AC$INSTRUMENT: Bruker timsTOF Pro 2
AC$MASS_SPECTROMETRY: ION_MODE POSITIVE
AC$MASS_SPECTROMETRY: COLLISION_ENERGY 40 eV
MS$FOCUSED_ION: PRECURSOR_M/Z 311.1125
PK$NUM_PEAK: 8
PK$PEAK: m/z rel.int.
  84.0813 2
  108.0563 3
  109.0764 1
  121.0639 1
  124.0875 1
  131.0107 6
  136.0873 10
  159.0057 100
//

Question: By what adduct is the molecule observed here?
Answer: [M+H]+
Question: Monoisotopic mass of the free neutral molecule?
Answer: 310.1041
Question: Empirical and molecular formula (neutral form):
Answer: C14H13F3N4O
Question: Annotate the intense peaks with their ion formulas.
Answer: 159.0057 C7H2F3O+, 136.0873 C7H10N3+, 131.0107 C6H2F3+
Question: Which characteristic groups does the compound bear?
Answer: amide, benzene ring, piperidine, aryl fluoride
Question: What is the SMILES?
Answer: O=C(c1ccc(F)c(F)c1F)N1CCCCC1c1nc[nH]n1
